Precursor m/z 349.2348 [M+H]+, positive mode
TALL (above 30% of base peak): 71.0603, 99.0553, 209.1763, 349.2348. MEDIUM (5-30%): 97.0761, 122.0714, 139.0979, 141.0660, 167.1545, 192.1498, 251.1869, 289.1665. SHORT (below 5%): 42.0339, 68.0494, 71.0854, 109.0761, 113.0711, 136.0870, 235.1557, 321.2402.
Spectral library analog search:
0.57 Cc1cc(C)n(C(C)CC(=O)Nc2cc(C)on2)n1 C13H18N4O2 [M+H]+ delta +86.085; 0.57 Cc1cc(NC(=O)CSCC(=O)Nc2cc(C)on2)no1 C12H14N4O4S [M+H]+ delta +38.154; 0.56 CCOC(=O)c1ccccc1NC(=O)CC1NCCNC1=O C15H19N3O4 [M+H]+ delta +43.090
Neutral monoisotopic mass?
348.2274
Formula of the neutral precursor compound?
C17H28N6O2
Exercise: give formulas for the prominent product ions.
289.1665 C15H21N4O2+; 251.1869 C13H23N4O+; 209.1763 C11H21N4+; 141.0660 C6H9N2O2+; 122.0714 C6H8N3+; 99.0553 C4H7N2O+; 97.0761 C5H9N2+; 71.0603 C3H7N2+
Identify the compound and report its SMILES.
CCCCCn1nc(C)c(C=NNC(=O)CC2NCCNC2=O)c1C
MS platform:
Orbitrap ID-X
CE:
stepped or merged NCE 20/30/60
